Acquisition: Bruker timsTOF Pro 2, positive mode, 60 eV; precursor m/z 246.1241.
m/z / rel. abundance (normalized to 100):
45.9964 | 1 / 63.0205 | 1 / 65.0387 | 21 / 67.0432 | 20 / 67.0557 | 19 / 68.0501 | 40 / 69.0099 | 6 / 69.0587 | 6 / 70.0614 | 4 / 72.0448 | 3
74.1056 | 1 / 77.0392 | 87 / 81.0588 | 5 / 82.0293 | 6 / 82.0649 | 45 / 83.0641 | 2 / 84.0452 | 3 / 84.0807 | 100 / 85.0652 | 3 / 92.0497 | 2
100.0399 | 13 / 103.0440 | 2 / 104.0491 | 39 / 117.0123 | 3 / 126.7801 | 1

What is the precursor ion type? [M+H]+
Which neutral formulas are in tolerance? C13H15N3O2 (+1.6 ppm), C8H18F3N3S (-2.2 ppm), C10H16FN3O3 (-3.0 ppm), C11H20NO3P (-5.1 ppm), C12H20ClNO2 (-5.8 ppm); 10 CHNOPSFCl formulas within 10 ppm
Which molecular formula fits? C13H15N3O2
Functional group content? alcohol; benzene ring; piperidine
Common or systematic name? 1-(3-phenyl-1,2,4-oxadiazol-5-yl)piperidin-4-ol
Tentative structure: OC1CCN(c2nc(-c3ccccc3)no2)CC1
